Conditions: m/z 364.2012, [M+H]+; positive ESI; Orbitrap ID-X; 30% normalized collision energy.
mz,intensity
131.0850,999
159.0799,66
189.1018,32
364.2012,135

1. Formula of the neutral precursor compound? C22H25N3O2
2. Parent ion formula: C22H26N3O2+
3. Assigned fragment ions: 189.1018 C11H13N2O+; 159.0799 C11H11O+; 131.0850 C10H11+
4. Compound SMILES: Cc1ccccc1C1(C(=O)NC2CCN(C(=O)c3ccncc3)CC2)CC1
